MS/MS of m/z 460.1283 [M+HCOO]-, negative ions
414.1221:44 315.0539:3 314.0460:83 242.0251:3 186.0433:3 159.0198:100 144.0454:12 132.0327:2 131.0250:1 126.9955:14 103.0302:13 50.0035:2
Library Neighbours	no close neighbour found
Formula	C21H22ClN3O4
Fragments	414.1221 C21H21ClN3O4-, 159.0198 C8H3N2O2-, 144.0454 C9H6NO-, 126.9955 C6H4ClO-, 103.0302 C6H3N2-
Groups	amide, tertiary amine, benzene ring, morpholine, aryl chloride
Smiles	CC(Oc1ccccc1Cl)C(=O)Nc1ccc2onc(CN3CCOCC3)c2c1
Instrument	Orbitrap ID-X, MSn scans merged into one pseudo-MS2
Collision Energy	NCE 15/20/40/60 merged
